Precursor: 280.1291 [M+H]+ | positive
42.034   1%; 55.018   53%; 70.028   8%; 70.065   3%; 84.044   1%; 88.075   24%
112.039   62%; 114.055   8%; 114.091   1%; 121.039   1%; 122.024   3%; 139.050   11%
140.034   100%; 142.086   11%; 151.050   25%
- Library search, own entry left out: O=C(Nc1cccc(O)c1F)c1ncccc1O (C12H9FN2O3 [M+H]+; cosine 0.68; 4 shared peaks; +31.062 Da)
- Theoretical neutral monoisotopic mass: 279.1219
- What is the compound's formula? C13H17N3O4
- Determine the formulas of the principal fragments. 140.034 C6H6NO3+; 112.039 C5H6NO2+; 55.018 C3H3O+
- Can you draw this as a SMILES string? O=C(NCCC(=O)N1CCOCC1)c1ncccc1O
- MS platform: Orbitrap ID-X
- Collision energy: 60% (normalized)
